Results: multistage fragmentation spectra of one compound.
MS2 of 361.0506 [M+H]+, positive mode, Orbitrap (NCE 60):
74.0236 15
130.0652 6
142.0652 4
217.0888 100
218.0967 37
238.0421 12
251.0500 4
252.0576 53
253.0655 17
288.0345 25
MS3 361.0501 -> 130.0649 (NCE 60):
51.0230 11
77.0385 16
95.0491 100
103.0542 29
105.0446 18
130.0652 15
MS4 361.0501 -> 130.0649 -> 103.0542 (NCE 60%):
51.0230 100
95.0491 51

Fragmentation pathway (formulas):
C18H15Cl2N2O2+ -(C9H7Cl2NO2)-> C9H8N+ -(CHN)-> C8H7+
{"formula": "C18H14Cl2N2O2", "class": "Harmala alkaloids", "smiles": "O=C(O)C1Cc2c([nH]c3ccccc23)C(c2ccc(Cl)cc2Cl)N1", "name": "GNF-Pf-4188"}
